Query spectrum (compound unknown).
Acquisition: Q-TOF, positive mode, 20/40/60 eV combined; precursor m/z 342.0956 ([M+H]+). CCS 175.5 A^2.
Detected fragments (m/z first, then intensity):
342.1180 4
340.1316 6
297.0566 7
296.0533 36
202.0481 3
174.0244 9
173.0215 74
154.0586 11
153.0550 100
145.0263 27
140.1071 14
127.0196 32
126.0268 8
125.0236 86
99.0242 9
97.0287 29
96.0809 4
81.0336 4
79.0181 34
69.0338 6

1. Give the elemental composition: C16H14F3NO4
2. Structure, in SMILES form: CCOC(=O)c1ccc(CNC(=O)c2ccccc2C(F)(F)F)o1
